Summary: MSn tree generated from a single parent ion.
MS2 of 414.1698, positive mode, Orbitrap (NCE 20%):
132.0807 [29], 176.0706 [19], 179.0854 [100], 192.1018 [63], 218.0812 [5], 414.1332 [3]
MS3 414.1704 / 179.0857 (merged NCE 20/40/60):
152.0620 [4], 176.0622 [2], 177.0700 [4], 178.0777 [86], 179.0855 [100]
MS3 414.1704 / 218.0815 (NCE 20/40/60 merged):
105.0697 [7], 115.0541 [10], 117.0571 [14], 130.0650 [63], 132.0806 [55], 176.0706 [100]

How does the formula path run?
C26H24NO4+, minus C12H13NO4 gives C14H11+
C26H24NO4+, minus C14H12O gives C12H12NO3+
{"adduct": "[M+H]+", "formula": "C26H23NO4", "smiles": "c1cccc2c1-c1ccccc1C2COC(=O)N1Cc2ccccc2CC1CC(=O)O"}
